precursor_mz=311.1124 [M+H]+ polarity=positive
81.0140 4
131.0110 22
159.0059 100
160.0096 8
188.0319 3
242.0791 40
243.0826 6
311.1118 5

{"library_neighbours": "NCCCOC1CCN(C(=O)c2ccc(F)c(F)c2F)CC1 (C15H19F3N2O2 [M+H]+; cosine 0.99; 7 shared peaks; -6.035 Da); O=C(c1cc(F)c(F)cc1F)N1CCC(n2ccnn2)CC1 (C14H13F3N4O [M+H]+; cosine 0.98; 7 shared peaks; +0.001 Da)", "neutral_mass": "310.1041", "candidate_formulas": "C14H13F3N4O (+3.2 ppm), C16H22O2S2 (-3.2 ppm), C13H23FO3S2 (-6.9 ppm), C11H19F5O2S (+8.2 ppm), C13H15FN4O4 (-8.4 ppm); 46 CHNOPSFCl formulas within 10 ppm", "formula": "C14H13F3N4O", "precursor_ion": "C14H14F3N4O+", "smiles": "O=C(c1ccc(F)c(F)c1F)N1CCC(n2ccnn2)CC1", "instrument": "Bruker timsTOF Pro 2", "collision_energy": "stepped 20/40/60 eV", "ccs": "173.2"}
